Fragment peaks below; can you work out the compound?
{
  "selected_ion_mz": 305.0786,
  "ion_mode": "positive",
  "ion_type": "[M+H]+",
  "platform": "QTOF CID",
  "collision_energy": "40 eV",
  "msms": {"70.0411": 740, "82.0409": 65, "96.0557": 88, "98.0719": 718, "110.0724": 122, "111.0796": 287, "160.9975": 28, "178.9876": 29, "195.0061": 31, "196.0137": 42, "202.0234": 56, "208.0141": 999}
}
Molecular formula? C12H12ClF3N4. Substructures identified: aniline nitrogen, benzene ring, trifluoromethyl, aryl chloride. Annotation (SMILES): CCn1nncc1CNc1ccc(Cl)c(C(F)(F)F)c1. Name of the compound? 4-chloro-N-[(1-ethyl-1H-1,2,3-triazol-5-yl)methyl]-3-(trifluoromethyl)aniline.
